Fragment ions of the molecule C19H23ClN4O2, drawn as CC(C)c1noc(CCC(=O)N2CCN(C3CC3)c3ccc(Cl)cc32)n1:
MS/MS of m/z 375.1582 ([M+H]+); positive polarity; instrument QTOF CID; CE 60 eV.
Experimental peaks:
207.069	100
167.037	48
165.023	43
173.108	43
171.092	41
179.038	38
172.100	35
166.029	25
153.022	17
125.035	16
193.053	13
227.118	13
152.027	12
117.058	12
205.054	10
144.081	9
132.068	9
164.026	9
159.092	8
Ion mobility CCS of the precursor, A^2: 194.8
